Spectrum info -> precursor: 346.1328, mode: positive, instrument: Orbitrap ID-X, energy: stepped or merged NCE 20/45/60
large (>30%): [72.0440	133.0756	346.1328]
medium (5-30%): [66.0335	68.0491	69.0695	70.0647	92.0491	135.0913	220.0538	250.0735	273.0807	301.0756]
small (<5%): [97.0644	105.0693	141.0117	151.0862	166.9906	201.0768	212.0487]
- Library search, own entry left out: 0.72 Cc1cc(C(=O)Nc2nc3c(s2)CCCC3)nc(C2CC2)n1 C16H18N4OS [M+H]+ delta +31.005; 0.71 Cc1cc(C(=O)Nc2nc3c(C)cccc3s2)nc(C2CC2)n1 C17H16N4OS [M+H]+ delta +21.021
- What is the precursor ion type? [M+H]+
- Theoretical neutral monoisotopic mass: 345.1259
- Possible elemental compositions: C16H19N5O2S (-1.2 ppm), C11H22F2N3O5P (-2.9 ppm), C12H22ClF2N3O4 (-3.4 ppm), C8H18ClF2N9O2 (+4.4 ppm); 29 CHNOPSFCl formulas within 5 ppm
- Formula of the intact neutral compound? C16H19N5O2S
- Assigned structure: Cc1cc(C(=O)Nc2nc(C)c(C(=O)N(C)C)s2)nc(C2CC2)n1
